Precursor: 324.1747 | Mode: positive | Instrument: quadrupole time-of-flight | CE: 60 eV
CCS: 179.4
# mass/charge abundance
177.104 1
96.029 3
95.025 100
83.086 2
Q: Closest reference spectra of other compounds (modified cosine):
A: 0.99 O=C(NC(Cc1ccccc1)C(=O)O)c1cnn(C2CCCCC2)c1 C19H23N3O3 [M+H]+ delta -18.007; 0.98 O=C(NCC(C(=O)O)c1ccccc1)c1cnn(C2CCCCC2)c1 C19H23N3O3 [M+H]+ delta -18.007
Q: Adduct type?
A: [M+H]+
Q: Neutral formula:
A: C16H25N3O2S
Q: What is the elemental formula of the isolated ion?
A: C16H26N3O2S+
Q: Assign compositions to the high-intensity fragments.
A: 95.025 C4H3N2O+
Q: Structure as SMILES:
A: CC1CN(C(=O)c2cnn(CC3CCCC3)c2)CCS(=O)C1
